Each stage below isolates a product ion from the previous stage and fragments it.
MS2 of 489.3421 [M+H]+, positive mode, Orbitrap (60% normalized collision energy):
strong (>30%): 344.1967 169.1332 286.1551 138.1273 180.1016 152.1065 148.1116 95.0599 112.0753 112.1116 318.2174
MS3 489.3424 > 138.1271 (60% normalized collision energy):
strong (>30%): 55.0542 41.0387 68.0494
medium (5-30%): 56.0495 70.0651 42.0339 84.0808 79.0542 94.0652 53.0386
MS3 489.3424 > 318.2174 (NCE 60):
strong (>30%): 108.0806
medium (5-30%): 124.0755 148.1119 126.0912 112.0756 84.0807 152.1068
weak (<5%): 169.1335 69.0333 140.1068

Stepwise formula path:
C27H45N4O4+ -(C18H29N3O4)-> C9H16N+
C27H45N4O4+ -(C9H17NO2)-> C18H28N3O2+
Formula	C27H44N4O4
Smiles	CCOC(=O)c1[nH]c(C)c(CCC(=O)N2CCCC(C(=O)NCCCN3CCCCCC3)C2)c1C
